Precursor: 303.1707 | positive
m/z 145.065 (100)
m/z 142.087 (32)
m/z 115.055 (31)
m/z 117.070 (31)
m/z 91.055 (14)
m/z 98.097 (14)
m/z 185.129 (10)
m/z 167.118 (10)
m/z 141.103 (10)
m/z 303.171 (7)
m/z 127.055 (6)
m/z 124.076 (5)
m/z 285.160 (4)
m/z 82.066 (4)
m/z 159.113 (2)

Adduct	[M+H]+
Candidate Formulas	C8H24FN6O3P (+0.9 ppm), C17H22N2O3 (+1.3 ppm), C15H27O4P (-4.2 ppm), C12H22F4N2O2 (+5.6 ppm), C17H22F4 (-7.7 ppm); 21 CHNOPSFCl formulas within 10 ppm
Formula	C17H22N2O3
Precursor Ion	C17H23N2O3+
Name	N-[(1S)-1-(1-benzofuran-2-yl)ethyl]-4-hydroxy-4-methylpiperidine-1-carboxamide
Smiles	CC(NC(=O)N1CCC(C)(O)CC1)c1cc2ccccc2o1
Instrument	Bruker timsTOF Pro 2
Collision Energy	20/40/60 eV combined
Ccs	175.8
